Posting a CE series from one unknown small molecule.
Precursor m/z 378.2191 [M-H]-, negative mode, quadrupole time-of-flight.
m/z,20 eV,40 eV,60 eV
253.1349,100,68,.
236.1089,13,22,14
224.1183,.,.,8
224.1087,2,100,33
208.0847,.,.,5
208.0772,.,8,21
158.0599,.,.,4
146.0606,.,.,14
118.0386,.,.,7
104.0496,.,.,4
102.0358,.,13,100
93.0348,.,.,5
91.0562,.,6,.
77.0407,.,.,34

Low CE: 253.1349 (C16H17N2O-) most intense. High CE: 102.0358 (C7H4N-) most intense.
Determine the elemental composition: C23H29N3O2
Structural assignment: O=C(CCNC(=O)NC1CCCCC1)NC(c1ccccc1)c1ccccc1
